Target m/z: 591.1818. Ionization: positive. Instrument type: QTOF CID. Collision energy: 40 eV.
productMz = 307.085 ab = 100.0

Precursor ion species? [2M+Na]+
Based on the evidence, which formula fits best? C16H13FN2O2
